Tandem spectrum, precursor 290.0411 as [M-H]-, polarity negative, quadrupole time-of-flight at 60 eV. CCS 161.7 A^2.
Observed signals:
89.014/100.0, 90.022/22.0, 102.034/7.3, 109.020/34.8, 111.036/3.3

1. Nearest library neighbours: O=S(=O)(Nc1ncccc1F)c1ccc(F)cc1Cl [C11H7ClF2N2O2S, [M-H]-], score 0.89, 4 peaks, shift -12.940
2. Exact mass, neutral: 291.0478
3. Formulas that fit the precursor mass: C13H10FN3O2S (+2.1 ppm), C10H9ClF3N5 (-5.1 ppm), C8H19ClNO4PS (+7.8 ppm); 48 CHNOPSFCl formulas within 10 ppm
4. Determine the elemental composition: C13H10FN3O2S
5. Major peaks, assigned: 111.036 C5H4FN2-; 109.020 C5H2FN2-; 102.034 C7H4N-; 90.022 C5H2N2-; 89.014 C5HN2-
6. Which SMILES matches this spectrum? N#Cc1ccc(CS(=O)(=O)Nc2ncccc2F)cc1
